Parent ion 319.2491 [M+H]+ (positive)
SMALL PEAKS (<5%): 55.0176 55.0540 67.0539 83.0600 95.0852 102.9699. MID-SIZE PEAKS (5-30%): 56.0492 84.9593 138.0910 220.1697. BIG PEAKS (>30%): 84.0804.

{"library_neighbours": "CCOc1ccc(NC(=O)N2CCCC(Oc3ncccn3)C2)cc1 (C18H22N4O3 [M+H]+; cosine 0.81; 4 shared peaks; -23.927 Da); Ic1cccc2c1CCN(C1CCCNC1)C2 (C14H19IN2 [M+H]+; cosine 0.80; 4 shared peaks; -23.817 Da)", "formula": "C18H30N4O", "fragments": "220.1697 C14H22NO+; 138.0910 C8H12NO+; 84.0804 C5H10N+; 67.0539 C5H7+; 56.0492 C3H6N+; 55.0540 C4H7+", "smiles": "Cc1nccn1CC1CCCN1C(=O)CC1(CN)CCCCC1", "instrument": "Orbitrap ID-X", "collision_energy": "NCE 60"}
